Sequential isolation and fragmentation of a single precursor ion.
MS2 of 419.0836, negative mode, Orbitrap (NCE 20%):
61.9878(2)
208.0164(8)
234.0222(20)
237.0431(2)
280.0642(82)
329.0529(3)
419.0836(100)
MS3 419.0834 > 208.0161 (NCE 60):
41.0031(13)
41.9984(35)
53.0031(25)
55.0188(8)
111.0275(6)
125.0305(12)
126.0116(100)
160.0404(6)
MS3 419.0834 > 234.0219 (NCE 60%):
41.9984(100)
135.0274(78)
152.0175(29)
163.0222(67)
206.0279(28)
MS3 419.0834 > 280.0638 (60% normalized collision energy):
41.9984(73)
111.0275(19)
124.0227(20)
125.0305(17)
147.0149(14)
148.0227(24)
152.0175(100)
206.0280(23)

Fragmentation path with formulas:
C20H20ClN2O4S- -(C10H13NO2S)-> C10H7ClNO2-
C20H20ClN2O4S- -(C9H12ClNO)-> C11H8NO3S-
C20H20ClN2O4S- -(C7H6ClN)-> C13H14NO4S-
Question: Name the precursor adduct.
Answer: [M-H]-
Question: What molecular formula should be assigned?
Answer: C20H21ClN2O4S
Question: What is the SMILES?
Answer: CCOC(=O)c1c(NC(=O)C2CC(=O)N(c3ccc(Cl)cc3)C2)sc(C)c1C
